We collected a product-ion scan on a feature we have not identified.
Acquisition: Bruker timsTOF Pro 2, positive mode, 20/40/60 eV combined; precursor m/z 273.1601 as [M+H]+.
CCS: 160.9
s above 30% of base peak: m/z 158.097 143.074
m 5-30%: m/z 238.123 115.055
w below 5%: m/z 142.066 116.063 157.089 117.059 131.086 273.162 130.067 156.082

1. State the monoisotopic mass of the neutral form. 272.1525
2. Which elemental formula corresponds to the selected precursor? C16H21N2O2+
3. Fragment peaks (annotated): 238.123 C16H16NO+; 158.097 C11H12N+; 157.089 C11H11N+; 143.074 C10H9N+; 142.066 C10H8N+; 117.059 C8H7N+; 115.055 C9H7+
4. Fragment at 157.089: C11H11N+
5. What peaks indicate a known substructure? 130.067 = indolylmethyl (quinolinium)
6. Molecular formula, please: C16H20N2O2
7. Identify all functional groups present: amide; alcohol; benzene ring; indole
8. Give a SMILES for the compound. Cc1cccc2c(CCNC(=O)C3(O)CCC3)c[nH]c12
